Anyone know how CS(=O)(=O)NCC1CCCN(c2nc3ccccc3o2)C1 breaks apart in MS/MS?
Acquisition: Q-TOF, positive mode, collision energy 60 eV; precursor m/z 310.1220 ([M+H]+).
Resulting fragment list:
Product m/z | Int. | annotation
---: | ---: | ---:
173.0714 | 1.00 | C10H9N2O+
147.0561 | 0.45 | C8H7N2O+
201.1027 | 0.38 | C12H13N2O+
187.0871 | 0.30 | C11H11N2O+
133.0528 | 0.24 | 
134.0499 | 0.23 | C4H10N2OS+
120.0448 | 0.23 | C7H6NO+
161.0715 | 0.17 | C9H9N2O+
135.0557 | 0.16 | C7H7N2O+
77.0384 | 0.11 | C6H5+
146.0602 | 0.10 | C9H8NO+
93.0336 | 0.09 | 
Collision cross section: 165.6
